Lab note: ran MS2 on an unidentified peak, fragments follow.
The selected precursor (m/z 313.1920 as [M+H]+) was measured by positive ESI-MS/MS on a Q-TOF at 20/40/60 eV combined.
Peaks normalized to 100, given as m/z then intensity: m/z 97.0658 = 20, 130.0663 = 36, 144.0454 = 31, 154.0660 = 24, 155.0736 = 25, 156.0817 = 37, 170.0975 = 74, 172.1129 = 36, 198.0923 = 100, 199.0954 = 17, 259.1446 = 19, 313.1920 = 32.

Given [M+H]+, one obtains M = 313.1920 - 1.0073 = 312.1847 Da.
Searched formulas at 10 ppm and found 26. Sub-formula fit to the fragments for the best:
C10H26FN6O2P +2.7 ppm, 85%
C19H24N2O2 +3.0 ppm, 96%
C9H22F2N8O2 +4.3 ppm, 74%
C11H28N4O4S +5.1 ppm, 52%
C12H21FN8O +8.0 ppm, 56%
On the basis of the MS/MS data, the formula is C19H24N2O2 (+3.0 ppm; 9 rings and double bonds).
Assign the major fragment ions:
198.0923 C13H12NO+, loss of C6H13NO
172.1129 C12H14N+, loss of C7H11NO2
170.0975 C12H12N+, loss of C7H13NO2
156.0817 C11H10N+, loss of C8H15NO2
155.0736 C11H9N+, loss of C8H16NO2
144.0454 C9H6NO+, loss of C10H19NO
130.0663 C9H8N+, loss of C10H17NO2
Fragment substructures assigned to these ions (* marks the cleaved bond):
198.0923 *C(=O)c1cc2ccccc2n1CC1CC1
172.1129 *c1cc2ccccc2n1CC1CC1
170.0975 *c1cc2ccccc2n1CC1CC1
144.0454 *C(=O)c1cc2ccccc2n1*
Solution: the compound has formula C19H24N2O2 and SMILES O=C(NCCC1CCCO1)c1cc2ccccc2n1CC1CC1.
A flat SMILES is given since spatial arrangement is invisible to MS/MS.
